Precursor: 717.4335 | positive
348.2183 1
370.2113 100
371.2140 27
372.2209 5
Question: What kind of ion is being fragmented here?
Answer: [2M+Na]+
Question: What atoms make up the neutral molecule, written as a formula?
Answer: C19H29N3O3
Question: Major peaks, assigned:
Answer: 370.2113 C19H29N3NaO3+
Question: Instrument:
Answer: Bruker timsTOF Pro 2
Question: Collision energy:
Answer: 20 eV
Question: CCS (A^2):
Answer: 255.9
